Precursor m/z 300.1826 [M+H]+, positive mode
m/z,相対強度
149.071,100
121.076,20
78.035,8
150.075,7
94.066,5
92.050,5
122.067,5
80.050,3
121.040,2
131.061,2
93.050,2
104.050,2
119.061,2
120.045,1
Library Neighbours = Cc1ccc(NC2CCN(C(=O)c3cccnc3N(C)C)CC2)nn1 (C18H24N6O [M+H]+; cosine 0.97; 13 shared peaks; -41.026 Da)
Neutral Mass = 299.1746
Formula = C16H21N5O
Groups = amide; pyridine; piperidine; pyrazole
Smiles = C1C(n2cccn2)CCCN1C(=O)c1cccnc1N(C)C
Instrument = Bruker timsTOF Pro 2
Collision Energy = 40 eV
Ccs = 161.9
